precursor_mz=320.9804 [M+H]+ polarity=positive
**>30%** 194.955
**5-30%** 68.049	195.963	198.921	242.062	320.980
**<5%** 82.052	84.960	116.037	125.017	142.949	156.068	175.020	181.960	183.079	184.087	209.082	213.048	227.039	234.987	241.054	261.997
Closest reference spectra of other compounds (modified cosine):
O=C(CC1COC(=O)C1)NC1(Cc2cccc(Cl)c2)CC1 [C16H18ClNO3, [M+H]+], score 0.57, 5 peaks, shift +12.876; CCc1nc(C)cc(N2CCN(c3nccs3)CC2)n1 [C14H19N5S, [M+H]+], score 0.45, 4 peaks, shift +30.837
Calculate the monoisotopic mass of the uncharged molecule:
319.9731
Elemental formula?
C12H9BrN4S
State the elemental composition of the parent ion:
C12H10BrN4S+
Proposed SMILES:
Brc1ccc(-c2nn3c(C4CC4)nnc3s2)cc1
Instrument:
Orbitrap ID-X
Collision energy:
45% (normalized)
